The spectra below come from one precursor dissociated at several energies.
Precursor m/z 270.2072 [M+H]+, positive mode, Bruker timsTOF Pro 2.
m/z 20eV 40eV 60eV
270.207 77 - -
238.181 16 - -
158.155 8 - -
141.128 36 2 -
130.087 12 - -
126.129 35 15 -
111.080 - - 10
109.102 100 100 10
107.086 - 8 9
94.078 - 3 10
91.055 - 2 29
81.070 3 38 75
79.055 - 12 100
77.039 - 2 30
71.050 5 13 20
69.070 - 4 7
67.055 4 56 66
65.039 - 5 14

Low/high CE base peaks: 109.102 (C8H13+) / 79.055 (C6H7+).
Q: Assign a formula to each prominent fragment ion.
238.181 C14H24NO2+, 141.128 C9H17O+, 130.087 C6H12NO2+, 126.129 C8H16N+, 111.080 C7H11O+, 109.102 C8H13+, 94.078 C7H10+, 81.070 C6H9+
Provide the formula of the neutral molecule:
C15H27NO3
Putative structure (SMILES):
COC1C(C)(C)C(NC(=O)CC2CCCO2)C1(C)C
Record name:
N-(3-methoxy-2,2,4,4-tetramethylcyclobutyl)-2-(oxolan-2-yl)acetamide
